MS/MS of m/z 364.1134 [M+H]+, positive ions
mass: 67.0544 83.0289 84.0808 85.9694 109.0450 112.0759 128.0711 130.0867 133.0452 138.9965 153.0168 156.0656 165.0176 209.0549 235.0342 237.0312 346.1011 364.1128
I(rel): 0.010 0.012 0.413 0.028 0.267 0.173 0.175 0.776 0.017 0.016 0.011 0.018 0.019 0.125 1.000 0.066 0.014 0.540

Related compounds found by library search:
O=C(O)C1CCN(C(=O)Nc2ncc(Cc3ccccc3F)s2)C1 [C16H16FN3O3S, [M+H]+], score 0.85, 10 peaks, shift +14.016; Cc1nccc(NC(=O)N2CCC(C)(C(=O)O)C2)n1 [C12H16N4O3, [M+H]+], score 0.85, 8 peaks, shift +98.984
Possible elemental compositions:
C17H18FN3O3S (+2.3 ppm), C14H22ClF4NOS (+4.0 ppm), C10H23Cl2N5O5 (-4.1 ppm), C12H23ClFNO8 (-9.6 ppm); 105 CHNOPSFCl formulas within 10 ppm
Which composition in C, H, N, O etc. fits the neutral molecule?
C17H18FN3O3S
Precursor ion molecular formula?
C17H19FN3O3S+
Interpreted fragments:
235.0342 C11H8FN2OS+; 209.0549 C10H10FN2S+; 130.0867 C6H12NO2+; 128.0711 C6H10NO2+; 112.0759 C6H10NO+; 109.0450 C7H6F+; 84.0808 C5H10N+
Structural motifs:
carboxylic acid, urea, benzene ring, piperidine, thiazole, aryl fluoride
Identify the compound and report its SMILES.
N(C(=O)N1CCCC(C(=O)O)C1)c1ncc(Cc2ccc(F)cc2)s1
Name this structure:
(3R)-1-({5-[(4-fluorophenyl)methyl]-1,3-thiazol-2-yl}carbamoyl)piperidine-3-carboxylic acid
Which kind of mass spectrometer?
Bruker timsTOF Pro 2
Energy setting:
stepped 20/40/60 eV
Collision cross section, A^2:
185.6
